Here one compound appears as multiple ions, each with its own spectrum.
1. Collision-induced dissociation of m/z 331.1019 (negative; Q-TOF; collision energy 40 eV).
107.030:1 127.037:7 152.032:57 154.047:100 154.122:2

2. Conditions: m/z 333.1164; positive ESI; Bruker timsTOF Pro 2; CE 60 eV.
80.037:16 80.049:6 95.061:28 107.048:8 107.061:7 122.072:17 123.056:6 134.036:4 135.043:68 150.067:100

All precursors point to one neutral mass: 332.1092 from 331.1019 as [M-H]-; 332.1091 from 333.1164 as [M+H]+.
Q: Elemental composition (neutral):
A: C16H14F2N4O2
Q: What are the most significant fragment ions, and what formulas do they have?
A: from the [M+H]+ precursor, 107.061 C6H7N2+, 80.037 C4H4N2+
Q: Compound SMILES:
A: CCc1ncc(NC(=O)C(=O)N2CCc3c(F)cc(F)cc32)cn1
Q: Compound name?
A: 2-(4,6-difluoro-2,3-dihydro-1H-indol-1-yl)-N-(2-ethylpyrimidin-5-yl)-2-oxoacetamide
